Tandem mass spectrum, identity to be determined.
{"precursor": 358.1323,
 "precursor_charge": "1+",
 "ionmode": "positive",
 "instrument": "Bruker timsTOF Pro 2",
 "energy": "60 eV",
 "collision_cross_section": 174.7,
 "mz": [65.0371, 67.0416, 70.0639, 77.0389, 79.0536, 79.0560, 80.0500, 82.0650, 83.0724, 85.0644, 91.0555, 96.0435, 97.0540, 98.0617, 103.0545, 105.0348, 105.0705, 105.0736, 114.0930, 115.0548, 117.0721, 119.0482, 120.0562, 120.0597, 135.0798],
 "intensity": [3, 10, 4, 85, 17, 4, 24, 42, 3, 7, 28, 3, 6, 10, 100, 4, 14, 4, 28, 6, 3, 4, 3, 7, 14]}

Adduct [M+H]+ -> M = 358.1323 - 1.0073 = 357.1250 Da
formula_candidates=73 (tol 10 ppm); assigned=C16H23NO6S; error=+1.2 ppm; rdbe=6
Fragment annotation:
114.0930 C6H12NO+, loss of C10H12O5S
103.0545 C8H7+, loss of C8H17NO6S
91.0555 C7H7+, loss of C9H17NO6S; benzyl/tropylium
82.0650 C5H8N+, loss of C11H16O6S
77.0389 C6H5+, loss of C10H19NO6S; phenyl
Pieces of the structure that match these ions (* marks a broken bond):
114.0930 *N1CCCC1(*)COC
103.0545 *CCc1ccc(*)cc1
91.0555 *Cc1ccc(*)cc1
77.0389 *c1ccc(*)cc1
Hence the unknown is COCCc1ccc(S(=O)(=O)N2CCCC2(COC)C(=O)O)cc1, corresponding to C16H23NO6S.
